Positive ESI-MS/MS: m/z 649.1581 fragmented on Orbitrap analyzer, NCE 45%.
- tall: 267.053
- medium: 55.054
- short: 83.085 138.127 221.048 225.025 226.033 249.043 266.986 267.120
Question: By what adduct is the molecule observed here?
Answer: [M+H]+
Question: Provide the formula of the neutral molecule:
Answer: C29H34Cl2N6O3S2
Question: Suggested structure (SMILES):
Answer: O=C(Nc1nc(-c2cc(Cl)cs2)c(N2CCN(C3CCCCC3)CC2)s1)c1cnc(N2CCC(C(=O)O)CC2)c(Cl)c1
Question: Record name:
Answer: Avatrombopag
